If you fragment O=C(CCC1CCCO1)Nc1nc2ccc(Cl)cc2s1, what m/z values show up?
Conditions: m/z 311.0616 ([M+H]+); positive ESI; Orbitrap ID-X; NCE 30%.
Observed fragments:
+++ (above 30% of base peak) at m/z 127.075 [C7H11O2+] / 184.993 [C7H6ClN2S+].
++ (5-30%) at m/z 81.070 [C6H9+] / 85.028 [C4H5O2+] / 109.065 [C7H9O+].
+ (below 5%) at m/z 79.054 [C6H7+].
